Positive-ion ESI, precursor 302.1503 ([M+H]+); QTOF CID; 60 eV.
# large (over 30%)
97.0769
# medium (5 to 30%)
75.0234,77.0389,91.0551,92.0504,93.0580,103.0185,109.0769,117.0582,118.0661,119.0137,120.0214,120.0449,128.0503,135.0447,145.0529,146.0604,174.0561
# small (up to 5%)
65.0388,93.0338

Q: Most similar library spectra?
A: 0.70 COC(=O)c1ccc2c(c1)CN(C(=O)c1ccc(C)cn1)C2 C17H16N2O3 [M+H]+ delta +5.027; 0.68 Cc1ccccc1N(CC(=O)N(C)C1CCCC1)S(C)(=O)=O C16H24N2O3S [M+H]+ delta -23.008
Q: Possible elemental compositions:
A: C8H21ClFN7O2 (+0.3 ppm), C16H19N3O3 (+1.3 ppm), C11H20ClN7O (+4.1 ppm), C16H22ClF2N (+7.1 ppm); 31 CHNOPSFCl formulas within 10 ppm
Q: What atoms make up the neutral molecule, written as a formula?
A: C16H19N3O3
Q: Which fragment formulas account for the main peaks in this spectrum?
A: 146.0604 C9H8NO+, 97.0769 C5H9N2+, 91.0551 C7H7+
Q: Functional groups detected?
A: ester; amide; methoxy; benzene ring; pyrazole
Q: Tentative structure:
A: COC(=O)c1cccc(NC(=O)CCn2nc(C)cc2C)c1
